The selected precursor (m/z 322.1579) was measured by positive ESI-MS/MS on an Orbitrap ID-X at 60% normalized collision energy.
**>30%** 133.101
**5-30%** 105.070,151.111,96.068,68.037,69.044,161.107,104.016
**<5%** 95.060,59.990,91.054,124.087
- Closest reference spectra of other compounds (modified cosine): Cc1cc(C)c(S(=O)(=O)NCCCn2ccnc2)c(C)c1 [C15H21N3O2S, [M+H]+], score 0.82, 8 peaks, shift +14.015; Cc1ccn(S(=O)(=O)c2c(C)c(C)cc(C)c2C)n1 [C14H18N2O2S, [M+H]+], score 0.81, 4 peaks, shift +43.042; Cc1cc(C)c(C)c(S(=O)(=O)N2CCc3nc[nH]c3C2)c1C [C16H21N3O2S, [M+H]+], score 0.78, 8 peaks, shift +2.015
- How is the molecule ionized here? [M+H]+
- Monoisotopic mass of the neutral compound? 321.1511
- Composition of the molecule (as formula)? C16H23N3O2S
- Fragment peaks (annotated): 133.101 C10H13+, 124.087 C6H10N3+, 104.016 C3H6NOS+, 96.068 C5H8N2+, 95.060 C5H7N2+, 69.044 C3H5N2+, 68.037 C3H4N2+, 59.990 CH2NS+
- Identify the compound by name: N-(3-Imidazol-1-yl-propyl)-2,3,5,6-tetramethyl-benzenesulfonamide
- Molecular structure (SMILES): Cc1cc(C)c(C)c(S(=O)(=O)NCCCn2ccnc2)c1C
